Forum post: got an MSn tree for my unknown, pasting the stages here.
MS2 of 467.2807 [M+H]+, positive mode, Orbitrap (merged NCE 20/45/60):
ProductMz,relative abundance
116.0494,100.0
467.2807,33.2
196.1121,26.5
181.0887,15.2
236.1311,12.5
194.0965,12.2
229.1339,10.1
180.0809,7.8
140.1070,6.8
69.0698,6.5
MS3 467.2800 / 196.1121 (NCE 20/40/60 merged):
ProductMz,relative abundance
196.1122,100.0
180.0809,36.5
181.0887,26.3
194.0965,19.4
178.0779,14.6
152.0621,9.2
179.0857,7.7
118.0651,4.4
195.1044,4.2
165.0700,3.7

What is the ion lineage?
C30H35N4O+, minus C16H21N3O gives C14H14N+
Formula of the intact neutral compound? C30H34N4O
What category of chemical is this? Diazinanes / Piperazines
Tentative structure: N#Cc1ccc(CNC(=O)CCCCCN2CCN(c3ccccc3-c3ccccc3)CC2)cc1
